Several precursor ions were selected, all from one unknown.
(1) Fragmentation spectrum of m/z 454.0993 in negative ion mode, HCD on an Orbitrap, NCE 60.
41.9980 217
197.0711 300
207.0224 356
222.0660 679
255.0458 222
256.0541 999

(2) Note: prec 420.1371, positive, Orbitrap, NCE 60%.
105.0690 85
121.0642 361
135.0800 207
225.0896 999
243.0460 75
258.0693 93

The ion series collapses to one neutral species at 419.1299 from 454.0993 as [M+Cl]-; 419.1298 from 420.1371 as [M+H]+.
MolecularFormula: C23H21N3O3S. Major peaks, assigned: from the [M+H]+ precursor, 258.0693 C13H12N3OS+, 135.0800 C9H11O+, 121.0642 C8H9O+. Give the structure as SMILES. COc1cccc(CCC(=O)Nc2ccc3c(c2)Sc2ncccc2C(=O)N3C)c1.
